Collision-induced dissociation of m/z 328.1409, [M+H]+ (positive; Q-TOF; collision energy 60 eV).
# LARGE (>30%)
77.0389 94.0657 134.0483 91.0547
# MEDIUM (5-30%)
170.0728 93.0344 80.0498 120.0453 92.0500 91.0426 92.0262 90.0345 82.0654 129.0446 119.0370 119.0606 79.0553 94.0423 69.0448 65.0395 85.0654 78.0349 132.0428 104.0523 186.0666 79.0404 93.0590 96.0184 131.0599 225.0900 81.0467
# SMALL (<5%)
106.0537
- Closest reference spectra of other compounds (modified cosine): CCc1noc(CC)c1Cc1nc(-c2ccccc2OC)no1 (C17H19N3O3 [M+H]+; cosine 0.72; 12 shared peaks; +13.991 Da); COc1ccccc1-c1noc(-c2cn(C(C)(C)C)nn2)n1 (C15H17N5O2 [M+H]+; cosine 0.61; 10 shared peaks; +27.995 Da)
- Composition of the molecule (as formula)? C16H17N5O3
- Elemental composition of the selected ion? C16H18N5O3+
- Groups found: methoxy; benzene ring
- In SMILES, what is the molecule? c1ccc(OC)c(-c2noc(-c3cn(CC4(C)COC4)nn3)n2)c1
